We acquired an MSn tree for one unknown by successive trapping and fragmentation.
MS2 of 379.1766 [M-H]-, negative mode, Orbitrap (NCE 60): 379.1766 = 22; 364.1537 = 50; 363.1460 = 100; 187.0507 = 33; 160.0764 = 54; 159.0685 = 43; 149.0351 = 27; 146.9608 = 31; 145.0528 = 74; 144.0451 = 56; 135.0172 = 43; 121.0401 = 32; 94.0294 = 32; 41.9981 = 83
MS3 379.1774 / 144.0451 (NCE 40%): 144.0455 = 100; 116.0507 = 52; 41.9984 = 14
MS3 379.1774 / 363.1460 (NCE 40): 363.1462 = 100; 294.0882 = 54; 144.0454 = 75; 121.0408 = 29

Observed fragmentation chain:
C21H23N4O3-, minus C12H17N3O2 gives C9H6NO-
C21H23N4O3-, minus CH4 gives C20H19N4O3-
Predicted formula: C21H24N4O3. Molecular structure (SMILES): CC1(C)C(=O)Nc2cc(C(=O)NCc3cccc(N4CCOCC4)n3)ccc21.
